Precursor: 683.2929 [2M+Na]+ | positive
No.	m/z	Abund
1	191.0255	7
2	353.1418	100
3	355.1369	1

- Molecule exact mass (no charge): 330.1514
- Formula: C17H22N4OS
- Main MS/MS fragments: 353.1418 C17H22N4NaOS+; 191.0255 C7H8N2NaOS+
- Total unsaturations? 9
- Best-matching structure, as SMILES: CC(CNC(=O)N1CCN(c2ccccc2)CC1)c1nccs1
- Assigned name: 4-phenyl-N-[2-(1,3-thiazol-2-yl)propyl]piperazine-1-carboxamide
- Instrument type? Bruker timsTOF Pro 2
- Which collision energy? 60 eV
- CCS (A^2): 262.3
